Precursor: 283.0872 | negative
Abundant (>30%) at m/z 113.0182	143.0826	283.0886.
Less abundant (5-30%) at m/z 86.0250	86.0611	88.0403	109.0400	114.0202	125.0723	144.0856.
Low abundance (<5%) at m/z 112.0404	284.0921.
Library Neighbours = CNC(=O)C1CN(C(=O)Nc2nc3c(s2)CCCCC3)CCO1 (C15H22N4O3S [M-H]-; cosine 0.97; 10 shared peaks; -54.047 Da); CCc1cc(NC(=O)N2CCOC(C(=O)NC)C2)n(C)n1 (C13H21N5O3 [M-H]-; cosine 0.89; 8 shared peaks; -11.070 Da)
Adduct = [M-H]-
Formula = C11H16N4O3S
Groups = amide; urea; morpholine; thiazole
Smiles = CNC(=O)C1CN(C(=O)Nc2nc(C)cs2)CCO1
Instrument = Bruker timsTOF Pro 2
Collision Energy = stepped 20/40/60 eV
Ccs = 163.1
